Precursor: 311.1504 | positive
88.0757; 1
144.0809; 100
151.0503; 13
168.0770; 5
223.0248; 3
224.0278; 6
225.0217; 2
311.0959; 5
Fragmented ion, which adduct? [M+H]+
Monoisotopic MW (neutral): 310.1430
Possible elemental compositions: C9H20ClFN8O (-0.5 ppm), C17H18N4O2 (+0.5 ppm), C10H18N10S (-1.7 ppm), C14H19FN4O3 (-3.2 ppm), C15H23N2O3P (-4.9 ppm); 17 CHNOPSFCl formulas within 5 ppm
Chemical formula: C17H18N4O2
Formula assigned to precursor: C17H19N4O2+
Formula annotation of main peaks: 168.0770 C7H10N3O2+; 151.0503 C7H7N2O2+; 144.0809 C10H10N+
What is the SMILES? Cc1cc2cc(CNC(=O)c3cnn4c3OCCC4)ccc2[nH]1
Instrument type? Orbitrap ID-X
Energy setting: NCE 30%
